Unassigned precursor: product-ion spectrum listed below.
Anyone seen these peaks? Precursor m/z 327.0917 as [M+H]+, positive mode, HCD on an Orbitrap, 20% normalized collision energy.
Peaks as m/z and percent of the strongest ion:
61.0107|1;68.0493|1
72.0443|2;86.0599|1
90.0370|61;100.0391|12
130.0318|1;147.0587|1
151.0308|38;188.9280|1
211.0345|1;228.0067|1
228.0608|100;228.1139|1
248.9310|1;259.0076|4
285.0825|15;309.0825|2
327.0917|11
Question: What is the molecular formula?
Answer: C15H19ClN2O2S
Question: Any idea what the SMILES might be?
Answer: CC(=O)NCC(=O)N1CCSC(c2ccccc2Cl)CC1
